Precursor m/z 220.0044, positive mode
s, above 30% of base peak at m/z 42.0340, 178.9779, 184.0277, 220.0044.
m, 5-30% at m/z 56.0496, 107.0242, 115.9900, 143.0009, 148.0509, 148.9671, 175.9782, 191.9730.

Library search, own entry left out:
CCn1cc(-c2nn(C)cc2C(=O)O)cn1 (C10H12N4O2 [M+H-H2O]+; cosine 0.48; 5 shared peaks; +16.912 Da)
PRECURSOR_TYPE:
[M+H]+
Which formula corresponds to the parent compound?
C7H7Cl2N3O
Note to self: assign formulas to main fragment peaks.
191.9730 C5H4Cl2N3O+; 184.0277 C7H7ClN3O+; 178.9779 C5H5Cl2N2O+; 175.9782 C5H4Cl2N3+; 148.9671 C4H3Cl2N2+; 148.0509 C7H6N3O+; 56.0496 C3H6N+; 42.0340 C2H4N+
Translate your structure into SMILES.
CN1CCOc2c(Cl)nnc(Cl)c21
Name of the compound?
5,8-DICHLORO-3,4-DIHYDRO-4-METHYL-2H-PYRIDAZINO[4,5-B][1,4]OXAZINE
Which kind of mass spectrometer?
Orbitrap ID-X
Energy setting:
45% (normalized)
